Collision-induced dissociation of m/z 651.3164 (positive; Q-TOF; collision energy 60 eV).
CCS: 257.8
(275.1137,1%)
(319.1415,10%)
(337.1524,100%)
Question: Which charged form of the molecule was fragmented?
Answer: [2M+Na]+
Question: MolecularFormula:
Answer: C18H22N2O3
